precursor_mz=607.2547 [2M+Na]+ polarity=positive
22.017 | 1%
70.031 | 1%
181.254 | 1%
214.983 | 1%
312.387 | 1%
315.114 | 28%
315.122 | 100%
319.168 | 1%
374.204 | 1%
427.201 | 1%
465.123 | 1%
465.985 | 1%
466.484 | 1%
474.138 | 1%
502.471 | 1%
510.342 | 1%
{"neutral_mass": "292.1324", "formula": "C17H16N4O", "precursor_ion": "C34H32N8NaO2+", "rdbe": "12", "smiles": "N#Cc1cccnc1NC1CCCN(c2ccccc2)C1=O", "instrument": "Bruker timsTOF Pro 2", "collision_energy": "20 eV", "ccs": "235.5"}
